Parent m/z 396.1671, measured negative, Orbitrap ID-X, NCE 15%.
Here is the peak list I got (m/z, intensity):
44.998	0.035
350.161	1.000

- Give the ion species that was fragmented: [M+HCOO]-
- Which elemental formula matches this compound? C19H21N5O2
- Substructure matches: amide, alcohol, benzene ring, pyrazole
- What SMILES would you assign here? O=C(NC1CC(Cn2cccn2)CC1O)c1cccc(-c2ccn[nH]2)c1
